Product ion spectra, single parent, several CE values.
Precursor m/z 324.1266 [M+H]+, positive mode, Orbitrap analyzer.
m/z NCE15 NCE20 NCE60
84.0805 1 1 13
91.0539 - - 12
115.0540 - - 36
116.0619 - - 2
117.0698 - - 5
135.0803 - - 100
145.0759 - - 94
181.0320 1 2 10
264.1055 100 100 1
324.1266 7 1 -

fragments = 264.1055 C14H18NO2S+, 181.0320 C9H9O2S+, 115.0540 C9H7+, 91.0539 C7H7+, 84.0805 C5H10N+
formula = C16H21NO4S
smiles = O=C(O)CC1CCCCN1S(=O)(=O)c1ccc2c(c1)CCC2
